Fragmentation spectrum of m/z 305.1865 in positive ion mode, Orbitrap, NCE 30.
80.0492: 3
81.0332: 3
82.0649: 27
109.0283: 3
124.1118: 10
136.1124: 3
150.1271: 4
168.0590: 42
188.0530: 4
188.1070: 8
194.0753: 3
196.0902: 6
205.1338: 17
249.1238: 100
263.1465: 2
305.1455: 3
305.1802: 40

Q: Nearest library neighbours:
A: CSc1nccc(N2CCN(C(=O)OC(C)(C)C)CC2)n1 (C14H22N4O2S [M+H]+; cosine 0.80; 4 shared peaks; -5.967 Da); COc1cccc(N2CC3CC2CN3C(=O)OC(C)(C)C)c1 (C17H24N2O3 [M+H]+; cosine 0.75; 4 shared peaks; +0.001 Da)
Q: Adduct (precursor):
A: [M+H]+
Q: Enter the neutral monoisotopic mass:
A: 304.1787
Q: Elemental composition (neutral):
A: C17H24N2O3
Q: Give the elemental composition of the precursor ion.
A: C17H25N2O3+
Q: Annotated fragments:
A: 249.1238 C13H17N2O3+, 205.1338 C12H17N2O+, 82.0649 C5H8N+
Q: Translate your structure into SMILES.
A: COc1ccccc1N1CC2CC1CN2C(=O)OC(C)(C)C
